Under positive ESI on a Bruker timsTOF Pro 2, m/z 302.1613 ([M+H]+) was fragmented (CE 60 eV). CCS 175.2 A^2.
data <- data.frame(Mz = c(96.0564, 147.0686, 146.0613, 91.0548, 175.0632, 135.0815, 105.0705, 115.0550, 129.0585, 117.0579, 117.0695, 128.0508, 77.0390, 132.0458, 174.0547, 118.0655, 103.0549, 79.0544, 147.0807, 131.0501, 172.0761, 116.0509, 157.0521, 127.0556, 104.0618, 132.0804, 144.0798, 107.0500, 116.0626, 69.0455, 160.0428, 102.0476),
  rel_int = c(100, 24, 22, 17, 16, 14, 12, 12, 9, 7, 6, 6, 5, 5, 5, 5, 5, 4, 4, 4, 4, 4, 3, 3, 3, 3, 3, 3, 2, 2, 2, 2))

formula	C15H19N5O2
smiles	COc1cccc2c1CCN(C(=O)NCc1ncnn1C)C2
